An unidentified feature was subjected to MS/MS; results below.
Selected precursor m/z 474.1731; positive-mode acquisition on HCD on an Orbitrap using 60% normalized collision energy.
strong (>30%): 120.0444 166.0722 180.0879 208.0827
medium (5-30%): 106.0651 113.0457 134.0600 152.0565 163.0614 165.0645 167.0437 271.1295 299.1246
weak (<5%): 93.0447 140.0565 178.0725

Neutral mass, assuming [M+H]+: 474.1731 - 1.0073 = 473.1658 Da.
Exam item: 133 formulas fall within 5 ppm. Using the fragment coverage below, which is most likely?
C20H23N7O7 -0.2 ppm, 100%
C18H25F2N7O4S +0.3 ppm, 100%
C26H21F2N5O2 -1.1 ppm, 100%
Result: C20H23N7O7 (-0.2 ppm, RDBE 13). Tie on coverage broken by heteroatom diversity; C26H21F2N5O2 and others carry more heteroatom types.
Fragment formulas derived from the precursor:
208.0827 C8H10N5O2+, loss of C12H14N2O5
180.0879 C7H10N5O+, loss of C13H14N2O6
167.0437 C5H5N5O2+, loss of C15H19N2O5
166.0722 C6H8N5O+, loss of C14H16N2O6
165.0645 C6H7N5O+, loss of C14H17N2O6
134.0600 C8H8NO+, loss of C12H16N6O6
120.0444 C7H6NO+, loss of C13H18N6O6
Best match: Calcium levofolinate (C20H23N7O7), SMILES Nc1nc(=O)c2c([nH]1)NCC(CNc1ccc(C(=O)NC(CCC(=O)O)C(=O)O)cc1)N2C=O
Biosynthetic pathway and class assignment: Alkaloids > Pseudoalkaloids
Primary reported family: Hominidae
